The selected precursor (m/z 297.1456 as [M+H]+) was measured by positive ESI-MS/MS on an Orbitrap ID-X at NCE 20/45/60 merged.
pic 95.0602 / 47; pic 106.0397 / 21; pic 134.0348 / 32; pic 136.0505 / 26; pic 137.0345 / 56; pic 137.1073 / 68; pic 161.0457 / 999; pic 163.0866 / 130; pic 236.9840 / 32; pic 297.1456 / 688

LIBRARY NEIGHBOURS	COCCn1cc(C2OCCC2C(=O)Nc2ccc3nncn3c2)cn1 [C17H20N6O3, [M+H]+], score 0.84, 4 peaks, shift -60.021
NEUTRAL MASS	296.1386
FORMULA	C15H16N6O
FRAGMENTS	163.0866 C9H11N2O+, 161.0457 C7H5N4O+, 137.1073 C8H13N2+
SMILES	Cn1nc2c(c1C(=O)Nc1ccc3ncnn3c1)CCCC2
